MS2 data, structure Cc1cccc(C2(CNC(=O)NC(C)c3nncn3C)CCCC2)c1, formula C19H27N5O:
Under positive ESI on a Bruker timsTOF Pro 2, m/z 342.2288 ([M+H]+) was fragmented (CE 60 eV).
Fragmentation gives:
Dominant, 30-100% at m/z 110.0718 [C5H8N3+] 84.0561 [C3H6N3+].
Intermediate, 5-30% at m/z 153.0776 [C6H9N4O+] 105.0706 [C8H9+].
Minor, 0-5% at m/z 82.0404 [C3H4N3+] 79.0544 [C6H7+] 77.0392 [C6H5+].
